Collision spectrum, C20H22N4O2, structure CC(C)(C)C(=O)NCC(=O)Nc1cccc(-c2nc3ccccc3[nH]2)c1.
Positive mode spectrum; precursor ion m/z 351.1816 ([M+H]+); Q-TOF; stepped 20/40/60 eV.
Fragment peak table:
<peaks>
351.182 <100%>
210.103 <77%>
267.125 <13%>
222.103 <4%>
193.077 <3%>
236.083 <3%>
</peaks>
Ion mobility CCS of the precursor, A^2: 186.0
